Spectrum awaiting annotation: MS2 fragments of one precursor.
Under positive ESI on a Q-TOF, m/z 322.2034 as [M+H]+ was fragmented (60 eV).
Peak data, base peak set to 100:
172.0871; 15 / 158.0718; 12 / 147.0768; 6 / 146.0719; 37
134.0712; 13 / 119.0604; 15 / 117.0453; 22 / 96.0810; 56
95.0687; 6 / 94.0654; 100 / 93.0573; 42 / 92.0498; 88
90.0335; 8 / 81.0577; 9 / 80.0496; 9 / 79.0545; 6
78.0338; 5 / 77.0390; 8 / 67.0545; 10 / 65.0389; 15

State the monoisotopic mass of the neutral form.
321.1953
Which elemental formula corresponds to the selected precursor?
C19H24N5+
Annotated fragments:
146.0719 C8H8N3+; 96.0810 C6H10N+; 94.0654 C6H8N+; 93.0573 C6H7N+; 92.0498 C6H6N+
The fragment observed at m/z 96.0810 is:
C6H10N+
To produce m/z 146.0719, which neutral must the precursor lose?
C11H16N2
Molecular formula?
C19H23N5
How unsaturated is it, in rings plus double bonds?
11
Substructure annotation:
tertiary amine; aniline nitrogen; nitrile; pyridine; piperidine
Structure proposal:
C1CCC(CNc2nccc(C)c2C#N)CN1Cc1cccnc1
Compound:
4-methyl-2-[({1-[(pyridin-3-yl)methyl]piperidin-3-yl}methyl)amino]pyridine-3-carbonitrile
